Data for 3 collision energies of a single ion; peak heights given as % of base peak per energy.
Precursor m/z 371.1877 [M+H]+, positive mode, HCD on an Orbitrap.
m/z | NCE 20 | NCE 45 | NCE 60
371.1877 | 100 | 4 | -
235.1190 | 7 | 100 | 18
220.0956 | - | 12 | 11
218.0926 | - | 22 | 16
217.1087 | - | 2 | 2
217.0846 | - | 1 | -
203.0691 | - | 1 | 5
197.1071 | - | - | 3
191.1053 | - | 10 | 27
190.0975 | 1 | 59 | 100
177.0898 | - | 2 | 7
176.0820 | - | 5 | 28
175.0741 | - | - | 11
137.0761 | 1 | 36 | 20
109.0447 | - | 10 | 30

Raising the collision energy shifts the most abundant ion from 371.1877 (C20H24FN4O2+) to 190.0975 (C10H12N3O+).
Suggest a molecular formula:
C20H23FN4O2
Report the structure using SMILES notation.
c1(C(C)(C)NC(=O)Cc2c(C)nc3c(c2C)c(=O)[nH]n3C)ccc(F)cc1
